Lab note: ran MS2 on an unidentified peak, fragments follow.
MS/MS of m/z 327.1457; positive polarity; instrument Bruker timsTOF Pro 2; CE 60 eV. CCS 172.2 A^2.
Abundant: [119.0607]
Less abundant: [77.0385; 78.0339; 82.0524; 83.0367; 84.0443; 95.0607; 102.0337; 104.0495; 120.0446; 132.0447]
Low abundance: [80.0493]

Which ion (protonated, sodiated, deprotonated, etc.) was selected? [M+H]+. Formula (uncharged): C17H18N4O3. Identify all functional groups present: amide; methoxy; nitrile; benzene ring; pyrrolidine; imidazole. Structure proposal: COC1CC(c2ncc[nH]2)N(C(=O)COc2ccccc2C#N)C1.
